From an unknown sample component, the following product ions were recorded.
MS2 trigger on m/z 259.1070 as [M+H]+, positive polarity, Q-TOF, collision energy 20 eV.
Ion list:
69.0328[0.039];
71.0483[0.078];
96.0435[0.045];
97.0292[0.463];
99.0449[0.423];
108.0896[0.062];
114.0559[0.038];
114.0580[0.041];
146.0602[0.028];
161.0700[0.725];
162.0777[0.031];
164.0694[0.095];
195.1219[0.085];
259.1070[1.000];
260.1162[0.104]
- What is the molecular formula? C14H14N2O3
- Best-matching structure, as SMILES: O1CCC(c2nc(-c3ccc4c(c3)CCO4)no2)C1
